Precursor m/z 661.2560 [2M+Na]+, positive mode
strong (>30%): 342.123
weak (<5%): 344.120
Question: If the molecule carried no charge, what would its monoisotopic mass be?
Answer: 319.1332
Question: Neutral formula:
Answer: C16H18FN3O3
Question: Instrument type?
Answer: Bruker timsTOF Pro 2
Question: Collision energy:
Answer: 20 eV
Question: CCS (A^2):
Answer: 255.7
